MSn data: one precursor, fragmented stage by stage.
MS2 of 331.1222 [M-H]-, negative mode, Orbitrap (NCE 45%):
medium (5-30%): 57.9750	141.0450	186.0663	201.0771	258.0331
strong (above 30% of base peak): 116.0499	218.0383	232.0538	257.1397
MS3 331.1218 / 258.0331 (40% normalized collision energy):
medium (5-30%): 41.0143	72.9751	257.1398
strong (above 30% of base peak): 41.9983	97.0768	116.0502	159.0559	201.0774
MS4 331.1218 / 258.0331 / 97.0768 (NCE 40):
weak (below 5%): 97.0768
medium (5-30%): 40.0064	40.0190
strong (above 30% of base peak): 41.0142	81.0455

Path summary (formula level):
C16H19N4O2S-, minus C4H11N gives C12H8N3O2S-
1. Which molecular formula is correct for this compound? C16H20N4O2S
2. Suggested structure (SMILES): CC(C)(C)NC(=O)CSc1nc(=O)c(-c2ccccc2)c(N)[nH]1
